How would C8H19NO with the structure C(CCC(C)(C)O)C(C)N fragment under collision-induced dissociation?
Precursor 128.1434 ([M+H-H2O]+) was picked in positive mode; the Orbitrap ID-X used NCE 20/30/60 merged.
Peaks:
mz,intensity,formula
41.0386,304,C3H5+
44.0494,37,C2H6N+
55.0541,124,C4H7+
69.0695,999,C5H9+
111.1164,34,C8H15+
128.1430,682,C8H18N+
